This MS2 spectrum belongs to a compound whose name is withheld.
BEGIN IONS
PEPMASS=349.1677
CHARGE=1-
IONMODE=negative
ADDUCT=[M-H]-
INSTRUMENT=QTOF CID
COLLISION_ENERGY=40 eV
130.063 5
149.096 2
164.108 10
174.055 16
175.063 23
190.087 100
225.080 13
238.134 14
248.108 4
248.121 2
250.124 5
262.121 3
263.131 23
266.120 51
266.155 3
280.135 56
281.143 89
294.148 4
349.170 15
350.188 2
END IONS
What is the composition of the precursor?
C20H21N4O2-
Note: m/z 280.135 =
C18H18NO2-
What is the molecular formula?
C20H22N4O2
What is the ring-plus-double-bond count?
12
Moieties:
amide; phenol; benzene ring
Top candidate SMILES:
CC(C)(C)c1ccc(O)c(NC(=O)c2cccc(Cn3ccnn3)c2)c1
